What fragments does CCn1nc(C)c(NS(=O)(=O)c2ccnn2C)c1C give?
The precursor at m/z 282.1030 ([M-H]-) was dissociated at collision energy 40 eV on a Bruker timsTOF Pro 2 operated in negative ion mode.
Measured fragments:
strong (>30%): 145.0078 [C4H5N2O2S-] 81.0453 [C4H5N2-]
medium (5-30%): 254.0713 [C9H12N5O2S-]
